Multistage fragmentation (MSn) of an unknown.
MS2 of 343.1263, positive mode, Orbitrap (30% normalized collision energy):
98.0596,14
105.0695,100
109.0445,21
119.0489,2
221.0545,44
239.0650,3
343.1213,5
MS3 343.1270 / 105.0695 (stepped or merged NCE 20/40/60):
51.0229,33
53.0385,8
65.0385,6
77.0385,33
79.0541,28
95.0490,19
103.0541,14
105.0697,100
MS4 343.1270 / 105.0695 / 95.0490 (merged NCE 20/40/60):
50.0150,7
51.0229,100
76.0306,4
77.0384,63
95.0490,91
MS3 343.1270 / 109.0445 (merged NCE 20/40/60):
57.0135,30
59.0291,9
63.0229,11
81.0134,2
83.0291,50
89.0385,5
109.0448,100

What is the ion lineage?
C19H20FN2OS+, minus C11H11FN2OS gives C8H9+
C19H20FN2OS+, minus C12H14N2OS gives C7H6F+
Question: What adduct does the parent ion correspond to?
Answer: [M+H]+
Question: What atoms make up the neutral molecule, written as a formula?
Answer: C19H19FN2OS
Question: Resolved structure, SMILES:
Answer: Cc1ccc(Cn2c(CO)cnc2SCc2ccccc2F)cc1
